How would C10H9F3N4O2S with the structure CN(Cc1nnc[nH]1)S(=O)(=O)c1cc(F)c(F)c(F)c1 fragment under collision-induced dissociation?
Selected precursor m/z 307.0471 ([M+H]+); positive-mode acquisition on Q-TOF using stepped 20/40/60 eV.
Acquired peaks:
82.0404 100
307.0474 85
83.0479 30
131.0106 12
194.9728 7
159.0168 6
81.0141 4
276.0055 3
111.0673 3
238.0146 2
226.0147 2
CCS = 166.3
